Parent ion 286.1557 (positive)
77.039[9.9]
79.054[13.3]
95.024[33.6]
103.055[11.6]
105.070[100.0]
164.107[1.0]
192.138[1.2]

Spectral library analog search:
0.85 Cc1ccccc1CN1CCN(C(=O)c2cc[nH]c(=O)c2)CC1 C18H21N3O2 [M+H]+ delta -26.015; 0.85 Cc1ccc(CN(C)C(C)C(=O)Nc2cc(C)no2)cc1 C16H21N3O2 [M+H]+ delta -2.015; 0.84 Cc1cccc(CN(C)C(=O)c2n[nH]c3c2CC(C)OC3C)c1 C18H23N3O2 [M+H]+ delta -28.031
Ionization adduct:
[M+H]+
Candidate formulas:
C8H21ClFN7O (+1.4 ppm), C13H20FN3O3 (-1.6 ppm), C7H21FN7O2P (+2.1 ppm), C16H19N3O2 (+2.4 ppm); 20 CHNOPSFCl formulas within 10 ppm
Empirical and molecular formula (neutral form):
C16H19N3O2
Any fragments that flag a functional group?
77.039 = phenyl
Detected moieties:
amide, benzene ring, pyrazole
Translate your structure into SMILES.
O=C(c1cc[nH]n1)N(CCc1ccccc1)C1CCOC1
Instrument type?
Bruker timsTOF Pro 2
Which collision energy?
40 eV
CCS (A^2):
161.9
